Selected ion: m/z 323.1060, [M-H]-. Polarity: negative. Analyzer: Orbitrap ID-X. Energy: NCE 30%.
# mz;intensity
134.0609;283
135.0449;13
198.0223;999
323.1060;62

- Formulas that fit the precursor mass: C21H15F3 (+2.1 ppm), C15H20N2O4S (-3.4 ppm), C15H17F5O2 (-4.9 ppm); 31 CHNOPSFCl formulas within 5 ppm
- Molecular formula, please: C15H20N2O4S
- Double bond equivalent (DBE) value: 7
- Which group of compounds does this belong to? Organooxygen compounds / Carbonyl compounds
- Write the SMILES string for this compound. C1(NC(=O)NS(=O)(=O)c2ccc(C(C)=O)cc2)CCCCC1
- Putative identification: acetohexamide
